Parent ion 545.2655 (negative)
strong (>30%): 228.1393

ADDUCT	[2M-H]-
NEUTRAL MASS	273.1365
FORMULA	C16H19NO3
PRECURSOR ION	C32H37N2O6-
FRAGMENTS	228.1393 C15H18NO-
SMILES	O=C(O)Cc1ccc(NC(=O)C2CCC=CCC2)cc1
INSTRUMENT	Bruker timsTOF Pro 2
COLLISION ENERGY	40 eV
CCS	235.1
